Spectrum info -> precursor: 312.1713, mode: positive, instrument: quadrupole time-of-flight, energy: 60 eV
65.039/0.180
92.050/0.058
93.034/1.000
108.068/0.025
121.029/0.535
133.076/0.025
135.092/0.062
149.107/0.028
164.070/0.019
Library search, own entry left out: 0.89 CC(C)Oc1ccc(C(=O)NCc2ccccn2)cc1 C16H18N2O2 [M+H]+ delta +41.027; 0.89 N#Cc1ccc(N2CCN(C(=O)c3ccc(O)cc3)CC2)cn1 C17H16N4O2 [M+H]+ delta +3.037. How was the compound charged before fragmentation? [M+H]+. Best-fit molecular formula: C18H21N3O2. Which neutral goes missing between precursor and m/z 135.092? C10H11NO2. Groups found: amide, phenol, benzene ring, pyridine, piperazine. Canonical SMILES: Cc1cccc(N2CCN(C(=O)c3cccc(O)c3)C(C)C2)n1.
